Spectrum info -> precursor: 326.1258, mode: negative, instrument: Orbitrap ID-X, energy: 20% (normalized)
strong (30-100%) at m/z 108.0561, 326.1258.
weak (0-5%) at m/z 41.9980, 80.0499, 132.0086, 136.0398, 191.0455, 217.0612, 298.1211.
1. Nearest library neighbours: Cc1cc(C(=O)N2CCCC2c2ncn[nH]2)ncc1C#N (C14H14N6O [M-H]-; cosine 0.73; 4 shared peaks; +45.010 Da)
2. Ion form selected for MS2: [M-H]-
3. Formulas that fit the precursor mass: C16H17N5O3 (-0.2 ppm), C9H23ClN7O2P (-2.6 ppm), C11H20F3N5OS (-3.0 ppm); 20 CHNOPSFCl formulas within 5 ppm
4. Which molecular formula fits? C16H17N5O3
5. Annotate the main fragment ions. 191.0455 C9H7N2O3-, 136.0398 C7H6NO2-, 108.0561 C5H6N3-
6. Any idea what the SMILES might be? O=C(Nc1ccc2c(c1)OCO2)N1CC(n2cc(C3CC3)nn2)C1
